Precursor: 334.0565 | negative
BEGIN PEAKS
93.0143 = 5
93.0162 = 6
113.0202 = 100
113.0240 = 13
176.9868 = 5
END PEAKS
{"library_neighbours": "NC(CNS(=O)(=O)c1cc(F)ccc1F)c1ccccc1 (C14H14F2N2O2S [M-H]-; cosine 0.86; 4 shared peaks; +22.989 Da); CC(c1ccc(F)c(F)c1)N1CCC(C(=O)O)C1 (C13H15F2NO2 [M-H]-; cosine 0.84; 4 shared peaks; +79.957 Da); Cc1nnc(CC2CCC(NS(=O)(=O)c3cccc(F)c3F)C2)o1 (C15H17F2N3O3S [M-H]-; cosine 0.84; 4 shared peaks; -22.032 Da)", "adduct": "[M+HCOO]-", "candidate_formulas": "C12H13F2NO3S (-0.4 ppm), C7H14ClF2N5OS (+2.5 ppm), C7H9ClFN9O (-6.8 ppm), C9H13Cl2N7 (-9.2 ppm); 44 CHNOPSFCl formulas within 10 ppm", "formula": "C12H13F2NO3S", "fragments": "113.0202 C6H3F2-; 93.0143 C6H2F-", "rdbe": "6", "smiles": "O=C(NCCS(=O)(=O)c1ccc(F)c(F)c1)C1CC1", "instrument": "Bruker timsTOF Pro 2", "collision_energy": "60 eV", "ccs": "165.0"}
